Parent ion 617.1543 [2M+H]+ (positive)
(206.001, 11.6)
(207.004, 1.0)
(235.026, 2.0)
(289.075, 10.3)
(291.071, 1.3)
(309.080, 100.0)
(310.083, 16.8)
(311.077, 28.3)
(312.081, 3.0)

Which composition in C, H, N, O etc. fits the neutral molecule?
C15H14ClFN2O2
Q: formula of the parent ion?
C30H29Cl2F2N4O4+
Which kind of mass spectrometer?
Bruker timsTOF Pro 2
Which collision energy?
40 eV
CCS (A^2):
219.3
